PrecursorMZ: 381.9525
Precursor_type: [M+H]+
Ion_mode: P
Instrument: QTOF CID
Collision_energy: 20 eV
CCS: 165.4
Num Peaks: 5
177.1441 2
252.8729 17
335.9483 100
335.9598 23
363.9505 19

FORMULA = C12H13BrClNO4S
GROUPS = carboxylic acid; sulfonamide; benzene ring; piperidine; aryl chloride; aryl bromide
SMILES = O=C(O)C1CCCN(S(=O)(=O)c2cc(Cl)ccc2Br)C1
